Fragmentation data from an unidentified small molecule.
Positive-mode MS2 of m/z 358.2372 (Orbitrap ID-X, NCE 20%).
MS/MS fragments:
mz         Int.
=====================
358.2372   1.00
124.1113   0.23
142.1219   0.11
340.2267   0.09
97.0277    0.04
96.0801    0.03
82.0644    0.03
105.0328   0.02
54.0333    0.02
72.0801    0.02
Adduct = [M+H]+
Neutral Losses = H2O (water) to 340.2267
Formula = C22H31NO3
Name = oxybutynin
Smiles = CCN(CC)CC#CCOC(=O)C(O)(c1ccccc1)C1CCCCC1
